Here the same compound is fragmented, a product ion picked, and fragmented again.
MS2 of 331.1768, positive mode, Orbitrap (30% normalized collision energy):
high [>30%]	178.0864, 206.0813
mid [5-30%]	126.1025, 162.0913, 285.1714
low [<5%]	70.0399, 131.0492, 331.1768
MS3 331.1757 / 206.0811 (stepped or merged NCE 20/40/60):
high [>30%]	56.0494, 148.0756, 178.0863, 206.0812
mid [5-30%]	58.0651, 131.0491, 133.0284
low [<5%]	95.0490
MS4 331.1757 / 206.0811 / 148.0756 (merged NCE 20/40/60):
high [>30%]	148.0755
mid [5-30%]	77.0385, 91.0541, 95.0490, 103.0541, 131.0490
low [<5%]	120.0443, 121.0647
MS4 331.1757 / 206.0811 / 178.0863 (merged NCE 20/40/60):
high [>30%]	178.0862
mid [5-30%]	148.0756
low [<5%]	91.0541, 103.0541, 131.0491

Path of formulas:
C17H23N4O3+, minus C6H11N3 gives C11H12NO3+, minus C2H2O2 gives C9H10NO+
C17H23N4O3+, minus C6H11N3 gives C11H12NO3+, minus CO gives C10H12NO2+
- What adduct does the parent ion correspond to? [M+H]+
- What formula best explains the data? C17H22N4O3
- Write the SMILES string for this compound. CC(C)Cn1ncnc1CN1CCOc2ccccc2C1C(=O)O
- Proposed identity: 4-{[1-(2-methylpropyl)-1H-1,2,4-triazol-5-yl]methyl}-2,3,4,5-tetrahydro-1,4-benzoxazepine-5-carboxylic acid
